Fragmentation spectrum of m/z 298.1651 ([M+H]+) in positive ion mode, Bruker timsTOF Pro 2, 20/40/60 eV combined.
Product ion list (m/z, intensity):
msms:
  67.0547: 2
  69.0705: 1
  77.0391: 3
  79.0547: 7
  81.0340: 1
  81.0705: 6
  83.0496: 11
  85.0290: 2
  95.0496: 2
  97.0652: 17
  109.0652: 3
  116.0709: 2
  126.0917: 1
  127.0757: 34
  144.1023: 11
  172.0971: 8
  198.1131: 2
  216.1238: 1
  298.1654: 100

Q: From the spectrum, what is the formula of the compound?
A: C15H23NO5
Q: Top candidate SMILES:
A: O=C(C1OCC2COCCC21)N1CCOCC12CCOC2
